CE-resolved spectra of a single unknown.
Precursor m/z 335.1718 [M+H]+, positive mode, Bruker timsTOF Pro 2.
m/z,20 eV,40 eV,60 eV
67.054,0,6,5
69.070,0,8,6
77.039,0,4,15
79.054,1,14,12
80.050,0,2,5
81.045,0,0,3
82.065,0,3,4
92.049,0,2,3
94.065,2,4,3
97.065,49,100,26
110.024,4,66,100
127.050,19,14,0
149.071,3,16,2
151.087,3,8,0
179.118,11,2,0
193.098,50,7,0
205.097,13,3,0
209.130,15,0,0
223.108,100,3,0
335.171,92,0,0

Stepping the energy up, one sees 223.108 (C11H15N2O3+) lose its lead to 110.024 (C5H4NO2+).
formula: C16H22N4O4
smiles: Cc1cc(C(=O)NC(c2nc(C(C)C)no2)C2CCOCC2)no1
